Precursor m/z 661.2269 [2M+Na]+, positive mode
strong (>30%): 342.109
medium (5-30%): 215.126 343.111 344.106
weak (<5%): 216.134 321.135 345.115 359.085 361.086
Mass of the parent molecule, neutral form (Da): 319.1200. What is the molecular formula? C15H18ClN5O. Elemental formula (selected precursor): C30H36Cl2N10NaO2+. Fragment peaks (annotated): 342.109 C15H18ClN5NaO+; 215.126 C10H16N4Na+. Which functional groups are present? amide, piperidine, aryl chloride. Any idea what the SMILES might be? CN(C(=O)c1cc(Cl)c[nH]1)C1CCCN(c2cccnn2)C1. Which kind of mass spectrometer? Bruker timsTOF Pro 2. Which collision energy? 20/40/60 eV combined. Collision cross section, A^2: 239.4.
